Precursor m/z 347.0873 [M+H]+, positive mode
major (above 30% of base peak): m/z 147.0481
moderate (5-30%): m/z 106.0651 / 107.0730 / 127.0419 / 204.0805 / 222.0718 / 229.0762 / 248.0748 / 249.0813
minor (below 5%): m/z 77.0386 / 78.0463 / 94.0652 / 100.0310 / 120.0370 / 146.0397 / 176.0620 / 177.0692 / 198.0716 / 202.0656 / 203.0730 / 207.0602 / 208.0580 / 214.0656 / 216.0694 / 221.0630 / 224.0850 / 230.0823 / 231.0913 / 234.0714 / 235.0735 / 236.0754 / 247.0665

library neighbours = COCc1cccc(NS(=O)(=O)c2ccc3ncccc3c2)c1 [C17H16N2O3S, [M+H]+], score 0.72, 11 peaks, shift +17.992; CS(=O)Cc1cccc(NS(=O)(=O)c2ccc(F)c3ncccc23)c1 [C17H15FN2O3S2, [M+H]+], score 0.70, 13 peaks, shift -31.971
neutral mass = 346.0787
candidate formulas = C17H18N2O2S2 (-2.7 ppm), C17H15FN2O3S (+3.7 ppm), C18H16FO4P (+8.7 ppm); 111 CHNOPSFCl formulas within 10 ppm
formula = C17H15FN2O3S
fragments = 107.0730 C7H9N+, 106.0651 C7H8N+, 78.0463 C6H6+
smiles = COCc1cccc(NS(=O)(=O)c2ccc(F)c3ncccc23)c1
instrument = Bruker timsTOF Pro 2
collision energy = 60 eV
ccs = 168.9
